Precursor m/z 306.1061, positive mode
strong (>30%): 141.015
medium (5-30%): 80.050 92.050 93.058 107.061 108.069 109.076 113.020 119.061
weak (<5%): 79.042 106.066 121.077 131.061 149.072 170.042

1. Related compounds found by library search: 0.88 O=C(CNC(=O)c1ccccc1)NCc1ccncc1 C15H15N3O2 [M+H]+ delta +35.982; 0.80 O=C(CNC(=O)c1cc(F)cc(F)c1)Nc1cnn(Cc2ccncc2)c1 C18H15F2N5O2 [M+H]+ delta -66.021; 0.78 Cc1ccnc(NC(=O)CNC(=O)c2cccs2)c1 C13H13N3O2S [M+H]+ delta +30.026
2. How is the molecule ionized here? [M+H]+
3. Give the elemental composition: C15H13F2N3O2
4. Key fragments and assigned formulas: 141.015 C7H3F2O+, 113.020 C6H3F2+, 108.069 C6H8N2+
5. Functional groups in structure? amide; benzene ring; pyridine; aryl fluoride
6. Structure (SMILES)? O=C(CNC(=O)c1cc(F)cc(F)c1)NCc1ccncc1
7. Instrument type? Bruker timsTOF Pro 2
8. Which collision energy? 40 eV
9. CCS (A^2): 175.0
